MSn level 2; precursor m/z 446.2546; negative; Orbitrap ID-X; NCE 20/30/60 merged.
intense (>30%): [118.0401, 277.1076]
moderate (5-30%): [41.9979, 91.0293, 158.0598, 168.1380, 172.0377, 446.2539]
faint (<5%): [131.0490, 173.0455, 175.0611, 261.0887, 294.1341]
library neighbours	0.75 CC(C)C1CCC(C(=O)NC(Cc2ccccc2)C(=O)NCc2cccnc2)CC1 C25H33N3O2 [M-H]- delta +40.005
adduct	[M-H]-
neutral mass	447.2634
formula	C26H33N5O2
smiles	CC(C)C1CCC(C(=O)NC(Cc2ccccc2)C(=O)NCc2nnc3ccccn23)CC1
